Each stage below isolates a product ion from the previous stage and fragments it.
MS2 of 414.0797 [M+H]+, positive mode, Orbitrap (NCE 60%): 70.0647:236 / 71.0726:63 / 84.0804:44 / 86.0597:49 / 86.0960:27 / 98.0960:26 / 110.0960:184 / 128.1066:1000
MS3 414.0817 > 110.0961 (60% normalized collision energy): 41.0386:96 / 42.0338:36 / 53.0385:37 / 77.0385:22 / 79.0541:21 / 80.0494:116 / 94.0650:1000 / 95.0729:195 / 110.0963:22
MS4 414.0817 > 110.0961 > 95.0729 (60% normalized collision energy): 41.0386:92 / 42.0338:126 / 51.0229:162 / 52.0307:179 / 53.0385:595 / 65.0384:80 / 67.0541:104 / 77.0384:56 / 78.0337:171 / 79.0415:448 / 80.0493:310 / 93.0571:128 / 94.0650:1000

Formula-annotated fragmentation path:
C18H22Cl2N3O2S+ -(C11H10Cl2N2O2S)-> C7H12N+ -(CH3)-> C6H9N+
FORMULA	C18H21Cl2N3O2S
SMILES	CC1CN(CC(=O)Nc2ncc(Cc3ccc(Cl)cc3Cl)s2)CC(C)O1
